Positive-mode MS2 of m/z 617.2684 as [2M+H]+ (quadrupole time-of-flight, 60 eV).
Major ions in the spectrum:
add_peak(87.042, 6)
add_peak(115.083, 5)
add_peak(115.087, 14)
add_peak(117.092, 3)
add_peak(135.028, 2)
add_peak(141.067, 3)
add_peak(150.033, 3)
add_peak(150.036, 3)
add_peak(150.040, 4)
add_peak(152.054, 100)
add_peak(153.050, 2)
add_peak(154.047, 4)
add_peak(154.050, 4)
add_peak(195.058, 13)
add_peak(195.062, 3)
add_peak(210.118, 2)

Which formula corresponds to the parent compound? C14H20N4O2S. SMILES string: Cc1csc(C(NC(=O)NC2CCN(C)C2=O)C2CC2)n1. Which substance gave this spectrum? 1-[cyclopropyl(4-methyl-1,3-thiazol-2-yl)methyl]-3-(1-methyl-2-oxopyrrolidin-3-yl)urea.
